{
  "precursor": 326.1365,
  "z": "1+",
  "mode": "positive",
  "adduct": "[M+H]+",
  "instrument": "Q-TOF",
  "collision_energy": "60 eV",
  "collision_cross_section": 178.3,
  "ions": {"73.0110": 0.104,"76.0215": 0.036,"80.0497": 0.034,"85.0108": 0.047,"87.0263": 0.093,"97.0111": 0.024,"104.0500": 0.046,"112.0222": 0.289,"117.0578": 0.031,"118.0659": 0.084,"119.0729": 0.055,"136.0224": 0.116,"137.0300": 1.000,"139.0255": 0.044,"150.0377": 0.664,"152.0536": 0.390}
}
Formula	C15H23N3OS2
Smiles	N(C(=O)N1CCSC(C)C1C)C(c1ncc(C)s1)C1CC1
Name	N-[cyclopropyl(5-methyl-1,3-thiazol-2-yl)methyl]-2,3-dimethylthiomorpholine-4-carboxamide
